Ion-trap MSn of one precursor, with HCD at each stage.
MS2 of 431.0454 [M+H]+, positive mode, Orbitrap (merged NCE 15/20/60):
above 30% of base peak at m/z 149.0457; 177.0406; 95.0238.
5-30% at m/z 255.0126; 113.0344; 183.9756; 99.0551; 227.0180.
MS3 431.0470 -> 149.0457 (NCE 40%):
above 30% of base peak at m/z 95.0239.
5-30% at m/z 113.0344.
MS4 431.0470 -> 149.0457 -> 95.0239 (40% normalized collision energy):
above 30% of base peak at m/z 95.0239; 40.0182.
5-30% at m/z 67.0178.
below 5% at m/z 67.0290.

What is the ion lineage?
C17H16BrN6O3+ -(C11H11BrN2O2)-> C6H5N4O+ -(C2H2N2)-> C4H3N2O+
Anyone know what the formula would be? C17H15BrN6O3
Candidate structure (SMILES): O=C1NCCN(C(=O)Cn2ncn3nccc3c2=O)C1c1ccccc1Br
